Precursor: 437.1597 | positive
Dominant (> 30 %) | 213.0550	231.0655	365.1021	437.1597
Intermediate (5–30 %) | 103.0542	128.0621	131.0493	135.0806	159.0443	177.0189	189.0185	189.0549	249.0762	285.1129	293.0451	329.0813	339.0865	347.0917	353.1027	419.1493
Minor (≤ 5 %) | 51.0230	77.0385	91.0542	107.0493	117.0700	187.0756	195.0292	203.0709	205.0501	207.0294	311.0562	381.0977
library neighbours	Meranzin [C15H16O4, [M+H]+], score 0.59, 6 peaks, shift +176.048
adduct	[M+H]+
formula	C25H24O7
fragments	365.1021 C21H17O6+; 231.0655 C13H11O4+; 213.0550 C13H9O3+
class	Isoflavans
name	Erysenegalensein J
smiles	CC(C)=CCc1c2c(c(O)c3c1OC1Oc4cc(O)ccc4C1(O)C3=O)C=CC(C)(C)O2
reported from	Erythrina senegalensis
instrument	Orbitrap ID-X, MSn scans merged into one pseudo-MS2
collision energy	merged NCE 20/40/45/60
